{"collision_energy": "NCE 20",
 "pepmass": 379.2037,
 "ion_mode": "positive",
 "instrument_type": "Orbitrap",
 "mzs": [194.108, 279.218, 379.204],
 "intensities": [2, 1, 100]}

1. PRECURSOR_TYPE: [M+H]+
2. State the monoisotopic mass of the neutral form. 378.1968
3. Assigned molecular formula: C21H23FN6
4. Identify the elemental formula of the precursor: C21H24FN6+
5. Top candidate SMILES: Cc1nc(C2CC2)nc(N2CCN(c3nc4c(cc3C#N)CCC4)CC2)c1F
